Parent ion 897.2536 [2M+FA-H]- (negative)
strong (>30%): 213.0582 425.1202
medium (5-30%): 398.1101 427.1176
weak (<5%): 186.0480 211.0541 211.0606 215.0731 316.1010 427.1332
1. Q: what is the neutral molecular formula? C20H19FN6O2S
2. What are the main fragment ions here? 425.1202 C20H18FN6O2S-; 213.0582 C11H6FN4-
3. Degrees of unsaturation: 14
4. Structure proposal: CCNS(=O)(=O)c1ccc(CNc2ccc3nnc(-c4cccc(F)c4)n3n2)cc1
5. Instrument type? Bruker timsTOF Pro 2
6. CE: 60 eV
7. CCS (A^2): 271.3
